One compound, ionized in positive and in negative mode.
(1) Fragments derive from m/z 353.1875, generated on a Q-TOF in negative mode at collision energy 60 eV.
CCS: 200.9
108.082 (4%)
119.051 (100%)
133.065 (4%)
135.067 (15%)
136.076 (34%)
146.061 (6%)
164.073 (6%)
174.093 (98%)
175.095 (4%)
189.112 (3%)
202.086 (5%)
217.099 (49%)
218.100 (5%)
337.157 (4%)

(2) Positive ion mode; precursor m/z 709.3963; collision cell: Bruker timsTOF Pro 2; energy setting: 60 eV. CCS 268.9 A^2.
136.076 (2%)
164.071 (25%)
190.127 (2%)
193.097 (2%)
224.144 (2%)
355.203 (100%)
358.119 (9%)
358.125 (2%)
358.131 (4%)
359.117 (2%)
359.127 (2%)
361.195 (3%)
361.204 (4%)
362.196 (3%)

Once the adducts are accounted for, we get 354.1948 from 353.1875 as [M-H]-, 354.1945 from 709.3963 as [2M+H]+.
{"formula": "C21H26N2O3", "fragments": "from the [2M+H]+ precursor, 355.203 C21H27N2O3+; 164.071 C9H10NO2+", "smiles": "c1(C(C)C)cc(C(=O)N2CCC(c3cccc(OC)c3)CC2)cc(O)n1"}
